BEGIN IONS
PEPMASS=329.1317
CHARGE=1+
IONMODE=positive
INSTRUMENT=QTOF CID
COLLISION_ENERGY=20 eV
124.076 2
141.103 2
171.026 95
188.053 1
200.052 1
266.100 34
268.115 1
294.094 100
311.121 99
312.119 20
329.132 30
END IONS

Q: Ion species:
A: [M+H]+
Q: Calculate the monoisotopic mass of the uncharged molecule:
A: 328.1235
Q: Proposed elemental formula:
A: C15H18F2N2O4
Q: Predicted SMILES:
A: COc1c(F)ccc(F)c1C(=O)N1CCCC(O)(CC(N)=O)C1
